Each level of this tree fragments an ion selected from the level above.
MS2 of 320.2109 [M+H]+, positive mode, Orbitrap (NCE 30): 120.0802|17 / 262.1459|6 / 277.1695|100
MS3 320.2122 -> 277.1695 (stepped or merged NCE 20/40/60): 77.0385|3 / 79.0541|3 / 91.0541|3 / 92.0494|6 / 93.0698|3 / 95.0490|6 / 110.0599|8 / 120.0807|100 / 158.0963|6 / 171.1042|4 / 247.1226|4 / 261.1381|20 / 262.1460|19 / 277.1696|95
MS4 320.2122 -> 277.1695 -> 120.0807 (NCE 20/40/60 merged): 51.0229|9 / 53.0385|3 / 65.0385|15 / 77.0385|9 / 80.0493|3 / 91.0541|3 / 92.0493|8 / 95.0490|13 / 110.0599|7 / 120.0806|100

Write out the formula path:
C21H26N3+ -(C2H5N)-> C19H21N2+ -(C11H11N)-> C8H10N+
1. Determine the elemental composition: C21H25N3
2. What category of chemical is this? Organoheterocyclic compounds > Indoles and derivatives > N-alkylindoles
3. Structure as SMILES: Cc1ccc2c(c1)c1c(n2CCc2ccc(C)nc2)CCN(C)C1
4. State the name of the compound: Dimebolin
